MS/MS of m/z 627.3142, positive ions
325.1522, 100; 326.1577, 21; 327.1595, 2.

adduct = [2M+Na]+
formula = C17H22N2O3
precursor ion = C34H44N4NaO6+
fragments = 325.1522 C17H22N2NaO3+
instrument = Bruker timsTOF Pro 2
collision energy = 60 eV
ccs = 246.0
